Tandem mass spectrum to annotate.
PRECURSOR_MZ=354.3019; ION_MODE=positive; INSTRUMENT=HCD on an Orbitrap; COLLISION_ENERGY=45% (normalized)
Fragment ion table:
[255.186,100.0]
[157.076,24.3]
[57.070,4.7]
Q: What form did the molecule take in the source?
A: [M]+
Q: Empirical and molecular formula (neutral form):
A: C24H38N2+
Q: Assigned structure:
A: CCCCCCC[n+]1ccc(-c2cc[n+](CCCCCCC)cc2)cc1
Q: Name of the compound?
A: 1,1'-diheptyl-4,4'-bipyridinium
